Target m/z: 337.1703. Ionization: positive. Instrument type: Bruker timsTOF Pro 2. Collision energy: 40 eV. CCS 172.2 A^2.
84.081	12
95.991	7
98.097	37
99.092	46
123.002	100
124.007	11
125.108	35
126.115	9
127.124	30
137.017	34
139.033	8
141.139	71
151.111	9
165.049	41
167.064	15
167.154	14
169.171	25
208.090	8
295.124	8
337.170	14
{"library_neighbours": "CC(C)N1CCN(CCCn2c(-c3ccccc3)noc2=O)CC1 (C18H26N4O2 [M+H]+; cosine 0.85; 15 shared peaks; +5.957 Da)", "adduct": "[M+H]+", "candidate_formulas": "C16H21F5N2 (+1.6 ppm), C14H18F2N8 (+2.3 ppm), C16H24N4O2S (+3.1 ppm), C15H23F3N2O3 (-9.1 ppm); 41 CHNOPSFCl formulas within 10 ppm", "formula": "C16H24N4O2S", "fragments": "141.139 C8H17N2+, 123.002 C5H3N2S+, 99.092 C5H11N2+", "rdbe": "7", "smiles": "CC(C)N1CCN(CCCn2c(-c3cccs3)noc2=O)CC1"}
